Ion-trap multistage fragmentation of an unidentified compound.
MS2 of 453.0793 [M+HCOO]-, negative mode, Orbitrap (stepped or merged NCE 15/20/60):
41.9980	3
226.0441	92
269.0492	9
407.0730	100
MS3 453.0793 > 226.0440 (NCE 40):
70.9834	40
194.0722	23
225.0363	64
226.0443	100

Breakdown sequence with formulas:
C22H18ClN4O3S- -(C10H10ClNO3)-> C12H8N3S-
- Empirical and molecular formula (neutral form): C21H17ClN4OS
- Propose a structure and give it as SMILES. Nc1c(C(=O)NCCc2ccc(Cl)cc2)sc2nc(-c3ccncc3)ccc12
